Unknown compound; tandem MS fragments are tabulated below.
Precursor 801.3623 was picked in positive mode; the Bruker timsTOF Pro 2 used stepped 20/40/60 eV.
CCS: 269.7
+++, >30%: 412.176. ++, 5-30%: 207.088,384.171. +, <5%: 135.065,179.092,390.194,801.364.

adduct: [2M+Na]+
neutral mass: 389.1863
fragments: 412.176 C19H24FN5NaO3+
formula: C19H24FN5O3
rdbe: 10
smiles: Cc1nnnn1C(Cc1ccc(F)cc1)C(=O)N1CCCC(CCC(=O)O)C1
